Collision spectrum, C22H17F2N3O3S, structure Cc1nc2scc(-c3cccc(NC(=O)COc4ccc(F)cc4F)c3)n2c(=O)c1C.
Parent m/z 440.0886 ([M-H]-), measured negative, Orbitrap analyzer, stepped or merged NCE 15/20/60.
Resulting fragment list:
| m/z (Th) | rel. int. (%) | Ion |
| ----- | ----- | ----- |
| 440.0870 | 3 | C22H16F2N3O3S- |
| 420.0806 | 22 | C22H15FN3O3S- |
| 400.0735 | 2 |  |
| 392.0855 | 40 |  |
| 364.0896 | 3 |  |
| 298.0331 | 5 |  |
| 242.0436 | 22 |  |
| 174.0009 | 3 |  |
| 155.0273 | 10 |  |
| 136.0194 | 2 |  |
| 129.0149 | 100 |  |
| 109.0087 | 4 |  |
| 89.0025 | 3 |  |
| 57.9750 | 60 |  |
